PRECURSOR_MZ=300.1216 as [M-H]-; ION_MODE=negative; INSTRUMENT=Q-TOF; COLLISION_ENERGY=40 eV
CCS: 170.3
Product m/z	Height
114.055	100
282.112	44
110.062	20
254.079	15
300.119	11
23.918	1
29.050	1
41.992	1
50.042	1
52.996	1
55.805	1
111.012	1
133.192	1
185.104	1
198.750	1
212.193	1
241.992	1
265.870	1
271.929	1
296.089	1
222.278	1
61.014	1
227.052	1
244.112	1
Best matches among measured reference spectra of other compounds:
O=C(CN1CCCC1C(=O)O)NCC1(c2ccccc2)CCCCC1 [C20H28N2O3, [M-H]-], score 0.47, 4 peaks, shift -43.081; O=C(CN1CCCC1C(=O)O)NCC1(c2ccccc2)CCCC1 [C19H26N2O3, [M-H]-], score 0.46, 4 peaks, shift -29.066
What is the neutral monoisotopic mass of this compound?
301.1290
What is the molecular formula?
C15H18F3NO2
Formula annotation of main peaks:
282.112 C15H15F3NO-, 254.079 C13H11F3NO-, 114.055 C5H8NO2-
Which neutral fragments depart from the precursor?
H2O (water) to 282.112
Structure, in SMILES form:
O=C(O)C1CCCN1CCCc1ccc(C(F)(F)F)cc1
